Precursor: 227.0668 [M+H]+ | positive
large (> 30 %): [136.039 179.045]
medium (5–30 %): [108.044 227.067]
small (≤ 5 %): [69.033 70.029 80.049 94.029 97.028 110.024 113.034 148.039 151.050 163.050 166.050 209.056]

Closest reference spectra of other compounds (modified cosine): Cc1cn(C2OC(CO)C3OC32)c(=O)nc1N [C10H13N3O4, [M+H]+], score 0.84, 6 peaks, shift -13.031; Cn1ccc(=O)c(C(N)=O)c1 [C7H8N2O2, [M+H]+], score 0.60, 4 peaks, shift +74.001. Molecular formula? C9H10N2O5. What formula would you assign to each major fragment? 179.045 C8H7N2O3+; 166.050 C8H8NO3+; 136.039 C7H6NO2+; 113.034 C4H5N2O2+. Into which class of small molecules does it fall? Diazines / Pyrimidines and pyrimidine derivatives. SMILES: O=c1ccn2c(n1)OC1C(O)C(CO)OC12. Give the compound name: (6S)-5-hydroxy-4-(hydroxymethyl)-3,7-dioxa-1,9-diazatricyclo(6.4.0.02,6)dodeca-8,11-dien-10-one. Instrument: Orbitrap ID-X. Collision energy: 30% (normalized).
